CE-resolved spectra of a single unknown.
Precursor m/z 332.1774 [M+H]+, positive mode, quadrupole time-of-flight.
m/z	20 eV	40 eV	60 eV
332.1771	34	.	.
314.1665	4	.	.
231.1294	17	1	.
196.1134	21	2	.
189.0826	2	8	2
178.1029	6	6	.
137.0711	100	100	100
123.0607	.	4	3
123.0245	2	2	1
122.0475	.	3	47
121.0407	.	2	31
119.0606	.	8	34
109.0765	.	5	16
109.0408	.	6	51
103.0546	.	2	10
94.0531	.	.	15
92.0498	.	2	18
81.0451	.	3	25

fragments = 196.1134 C11H15FNO+, 137.0711 C7H9N2O+, 122.0475 C6H6N2O+, 119.0606 C7H7N2+, 109.0765 C6H9N2+, 103.0546 C8H7+, 94.0531 C5H6N2+, 92.0498 C6H6N+
formula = C18H22FN3O2
smiles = CC1CN(C(=O)c2cn[nH]c2C(C)C)CC(c2ccc(F)cc2)O1
